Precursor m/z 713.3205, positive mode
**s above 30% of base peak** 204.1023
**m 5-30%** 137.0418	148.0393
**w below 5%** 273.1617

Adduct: [2M+H]+
Formula: C20H24N2O2S
Precursor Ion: C40H49N4O4S2+
Fragments: 204.1023 C12H14NO2+; 148.0393 C8H6NO2+; 137.0418 C8H9S+
Smiles: CC(C)(C)NC(=O)c1ccc(C(=O)N2CCCC2c2cccs2)cc1
Instrument: Bruker timsTOF Pro 2
Collision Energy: 60 eV
Ccs: 270.9
